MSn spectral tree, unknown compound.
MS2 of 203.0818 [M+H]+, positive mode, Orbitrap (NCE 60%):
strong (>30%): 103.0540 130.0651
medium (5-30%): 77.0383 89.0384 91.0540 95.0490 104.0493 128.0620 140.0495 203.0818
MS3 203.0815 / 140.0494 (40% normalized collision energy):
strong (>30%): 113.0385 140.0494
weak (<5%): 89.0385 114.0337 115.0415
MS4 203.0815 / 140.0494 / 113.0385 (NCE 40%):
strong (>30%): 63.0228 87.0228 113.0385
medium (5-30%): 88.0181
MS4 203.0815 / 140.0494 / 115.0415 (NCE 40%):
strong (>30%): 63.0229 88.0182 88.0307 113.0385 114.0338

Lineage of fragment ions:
C11H11N2O2+, minus CH5NO2 gives C10H6N+, minus CHN gives C9H5+
C11H11N2O2+, minus CH5NO2 gives C10H6N+, minus C2H gives C8H5N+
FORMULA: C11H10N2O2
SMILES: Cc1c(-c2ccccc2)n[nH]c1C(=O)O
